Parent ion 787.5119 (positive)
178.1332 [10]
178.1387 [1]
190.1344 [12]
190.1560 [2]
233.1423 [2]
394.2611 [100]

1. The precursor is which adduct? [2M+H]+
2. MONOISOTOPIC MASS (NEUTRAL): 393.2529
3. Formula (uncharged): C23H31N5O
4. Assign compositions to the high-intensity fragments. 394.2611 C23H32N5O+; 190.1344 C11H16N3+; 178.1332 C10H16N3+
5. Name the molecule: 3-benzyl-N-{[6-(4-methylpiperazin-1-yl)pyridin-3-yl]methyl}pyrrolidine-1-carboxamide
6. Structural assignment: CN1CCN(c2ccc(CNC(=O)N3CCC(Cc4ccccc4)C3)cn2)CC1
7. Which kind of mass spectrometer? Bruker timsTOF Pro 2
8. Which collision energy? 40 eV
9. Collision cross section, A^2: 278.0
